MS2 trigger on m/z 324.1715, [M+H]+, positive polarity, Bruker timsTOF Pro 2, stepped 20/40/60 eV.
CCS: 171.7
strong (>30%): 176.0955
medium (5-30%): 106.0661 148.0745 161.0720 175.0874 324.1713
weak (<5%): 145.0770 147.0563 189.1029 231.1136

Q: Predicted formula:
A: C19H21N3O2
Q: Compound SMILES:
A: CC(=O)Nc1ccccc1CN1CCN2CCOc3cccc1c32
